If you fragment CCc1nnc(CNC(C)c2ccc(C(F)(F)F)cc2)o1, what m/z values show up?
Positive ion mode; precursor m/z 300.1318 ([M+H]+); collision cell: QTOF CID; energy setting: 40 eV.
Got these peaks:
BEGIN PEAKS
(99.0564, 100) = C4H7N2O+,
(173.0584, 79) = C9H8F3+,
(153.0522, 72),
(133.0459, 67),
(128.0829, 10) = C5H10N3O+
END PEAKS
CCS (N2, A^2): 168.4
